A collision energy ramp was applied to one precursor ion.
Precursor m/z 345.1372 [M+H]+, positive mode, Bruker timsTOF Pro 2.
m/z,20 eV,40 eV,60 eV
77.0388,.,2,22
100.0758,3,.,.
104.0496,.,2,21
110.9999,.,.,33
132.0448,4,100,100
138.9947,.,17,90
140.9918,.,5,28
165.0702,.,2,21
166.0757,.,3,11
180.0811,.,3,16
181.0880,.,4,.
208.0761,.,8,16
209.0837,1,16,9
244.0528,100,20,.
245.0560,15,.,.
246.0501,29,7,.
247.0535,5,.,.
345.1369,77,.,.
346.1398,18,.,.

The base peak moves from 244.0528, C14H11ClNO+, at the lowest energy to 132.0448, C8H6NO+, at the highest.
Main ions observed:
244.0528 C14H11ClNO+, 208.0761 C14H10NO+, 180.0811 C13H10N+, 138.9947 C7H4ClO+, 132.0448 C8H6NO+, 110.9999 C6H4Cl+, 104.0496 C7H6N+, 77.0388 C6H5+
What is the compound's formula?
C19H21ClN2O2
Candidate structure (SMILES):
O=C(Nc1cccc(CNC2CCCOC2)c1)c1ccccc1Cl
